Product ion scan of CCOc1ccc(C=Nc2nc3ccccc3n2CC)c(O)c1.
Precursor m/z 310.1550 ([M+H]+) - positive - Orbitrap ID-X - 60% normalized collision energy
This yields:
# high, 30-100%
95.012
# mid, 5-30%
282.124 [C16H16N3O2+] 254.092 [C14H12N3O2+] 172.086 [C10H10N3+] 162.065 160.050 145.076 [C9H9N2+] 144.055 [C8H6N3+] 133.076 [C8H9N2+] 123.044 [C7H7O2+] 121.028 [C7H5O2+] 119.060 [C7H7N2+] 111.044 [C6H7O2+] 91.054 [C7H7+]
